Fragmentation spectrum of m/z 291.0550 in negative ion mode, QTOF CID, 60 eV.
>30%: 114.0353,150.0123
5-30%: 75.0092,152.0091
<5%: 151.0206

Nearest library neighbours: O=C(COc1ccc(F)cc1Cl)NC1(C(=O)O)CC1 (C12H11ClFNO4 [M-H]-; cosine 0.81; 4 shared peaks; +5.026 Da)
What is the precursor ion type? [M-H]-
Candidate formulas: C14H13ClN2O3 (+2.8 ppm), C8H14F2O9 (+5.8 ppm), C15H8N4O3 (+9.0 ppm); 60 CHNOPSFCl formulas within 10 ppm
Molecular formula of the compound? C14H13ClN2O3
Determine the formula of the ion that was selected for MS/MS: C14H12ClN2O3-
Fragment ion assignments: 150.0123 C8H5ClN-, 114.0353 C8H4N-
Interpret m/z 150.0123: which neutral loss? C6H7NO3
Q: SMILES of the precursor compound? O=C(COC(=O)c1cc2cc(Cl)ccc2[nH]1)NC1CC1
